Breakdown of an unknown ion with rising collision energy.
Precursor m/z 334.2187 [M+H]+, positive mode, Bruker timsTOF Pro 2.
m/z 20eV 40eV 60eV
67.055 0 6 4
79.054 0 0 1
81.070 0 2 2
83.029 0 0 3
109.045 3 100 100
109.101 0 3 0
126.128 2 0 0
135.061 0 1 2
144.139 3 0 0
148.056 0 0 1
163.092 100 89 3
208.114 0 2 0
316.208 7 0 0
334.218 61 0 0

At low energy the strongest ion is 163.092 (C11H12F+), but at high energy 109.045 (C7H6F+) outgrows it.
Question: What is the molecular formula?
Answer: C20H28FNO2
Question: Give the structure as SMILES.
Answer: O=C(NCC1CCCC(CO)C1)C1(c2ccccc2F)CCCC1
Question: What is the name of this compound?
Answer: 1-(2-fluorophenyl)-N-{[(1S,3R)-3-(hydroxymethyl)cyclohexyl]methyl}cyclopentane-1-carboxamide
